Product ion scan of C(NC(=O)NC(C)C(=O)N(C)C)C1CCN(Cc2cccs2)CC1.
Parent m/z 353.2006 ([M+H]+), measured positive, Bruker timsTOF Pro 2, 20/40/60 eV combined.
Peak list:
strong (>30%): 237.107 [C12H17N2OS+] 97.012 [C5H5S+]
medium (5-30%): 308.144 [C15H22N3O2S+] 117.103 [C5H13N2O+]
weak (<5%): 353.201 [C17H29N4O2S+]
